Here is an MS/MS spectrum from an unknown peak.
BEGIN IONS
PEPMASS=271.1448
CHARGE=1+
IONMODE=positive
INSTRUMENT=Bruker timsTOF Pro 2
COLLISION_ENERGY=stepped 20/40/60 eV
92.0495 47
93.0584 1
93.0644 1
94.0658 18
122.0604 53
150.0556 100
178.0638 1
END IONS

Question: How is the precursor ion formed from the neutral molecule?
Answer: [M+H]+
Question: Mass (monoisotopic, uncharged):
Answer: 270.1368
Question: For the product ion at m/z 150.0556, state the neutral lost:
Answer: C8H11N
Question: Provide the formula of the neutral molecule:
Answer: C16H18N2O2
Question: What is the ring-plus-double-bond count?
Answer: 9
Question: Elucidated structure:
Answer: CCN(C(=O)Cn1cccc(C)c1=O)c1ccccc1
